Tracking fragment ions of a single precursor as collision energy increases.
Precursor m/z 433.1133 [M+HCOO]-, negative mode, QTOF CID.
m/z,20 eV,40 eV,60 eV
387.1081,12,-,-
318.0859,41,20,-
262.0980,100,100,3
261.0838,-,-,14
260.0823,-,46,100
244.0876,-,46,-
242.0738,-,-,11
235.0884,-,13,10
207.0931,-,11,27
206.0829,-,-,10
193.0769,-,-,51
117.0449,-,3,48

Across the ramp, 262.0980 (C16H12N3O-) is the base peak at the low end and 260.0823 (C16H10N3O-) at the high end.
1. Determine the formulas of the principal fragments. 387.1081 C19H14F3N4O2-, 262.0980 C16H12N3O-, 260.0823 C16H10N3O-, 244.0876 C16H10N3-, 235.0884 C12H12FN2O2-, 193.0769 C13H9N2-, 117.0449 C7H5N2-
2. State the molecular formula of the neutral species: C19H15F3N4O2
3. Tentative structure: O=C1CN(C(=O)c2ccc(-n3cnc4ccccc43)cc2)CN1CC(F)(F)F
